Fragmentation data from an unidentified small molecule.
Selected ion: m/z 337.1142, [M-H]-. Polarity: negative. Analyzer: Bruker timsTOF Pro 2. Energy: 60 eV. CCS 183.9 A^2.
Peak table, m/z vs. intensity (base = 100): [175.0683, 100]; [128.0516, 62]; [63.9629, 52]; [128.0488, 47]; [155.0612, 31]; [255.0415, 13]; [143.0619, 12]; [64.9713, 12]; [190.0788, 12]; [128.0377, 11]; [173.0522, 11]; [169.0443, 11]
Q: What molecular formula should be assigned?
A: C15H19FN4O2S
Q: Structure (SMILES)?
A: Cc1cnn(-c2ccc(S(=O)(=O)NC3CCCNC3)cc2F)c1
